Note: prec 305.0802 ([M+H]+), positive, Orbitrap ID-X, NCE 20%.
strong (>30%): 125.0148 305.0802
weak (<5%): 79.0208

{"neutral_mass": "304.0727", "formula": "C14H13ClN4O2", "precursor_ion": "C14H14ClN4O2+", "fragments": "125.0148 C7H6Cl+", "smiles": "Cn1c(=O)c2c(ncn2Cc2ccccc2Cl)n(C)c1=O"}
